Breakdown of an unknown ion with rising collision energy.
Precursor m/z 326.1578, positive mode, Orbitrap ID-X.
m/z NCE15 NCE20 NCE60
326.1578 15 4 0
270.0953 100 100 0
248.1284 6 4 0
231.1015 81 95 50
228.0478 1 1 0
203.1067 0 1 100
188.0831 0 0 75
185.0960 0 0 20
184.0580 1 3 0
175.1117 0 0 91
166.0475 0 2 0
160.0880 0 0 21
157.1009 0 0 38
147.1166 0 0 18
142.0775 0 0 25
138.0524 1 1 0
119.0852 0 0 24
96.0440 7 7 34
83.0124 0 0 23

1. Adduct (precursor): [M+Na]+
2. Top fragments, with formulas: 270.0953 C10H17NNaO6+; 96.0440 C5H6NO+; 83.0124 C4H3O2+
3. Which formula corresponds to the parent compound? C14H25NO6
4. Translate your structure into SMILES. COC(=O)CCC(NC(=O)OC(C)C)C(=O)OC(C)(C)C
